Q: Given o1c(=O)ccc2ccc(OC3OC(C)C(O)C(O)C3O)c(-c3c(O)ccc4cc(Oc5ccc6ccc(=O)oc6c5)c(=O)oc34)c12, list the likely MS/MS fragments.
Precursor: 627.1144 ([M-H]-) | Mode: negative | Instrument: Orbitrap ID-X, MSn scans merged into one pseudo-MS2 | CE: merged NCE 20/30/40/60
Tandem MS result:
productMz: [55.0188,59.0137,71.0137,73.0294,85.0294,89.0244,101.0244,103.0401,119.0350,133.0295,161.0243,163.0613,220.0521,393.0744,437.0650,481.0546]
y: [57,660,93,87,67,149,193,149,70,201,999,71,60,59,120,185]
label: ["C3H3O-","C2H3O2-","C3H3O2-","C3H5O2-","C4H5O2-","C3H5O3-","C4H5O3-","C4H7O3-","C4H7O4-","C8H5O2-","C9H5O3-","C6H11O5-",null,null,"C26H13O7-","C27H13O9-"]
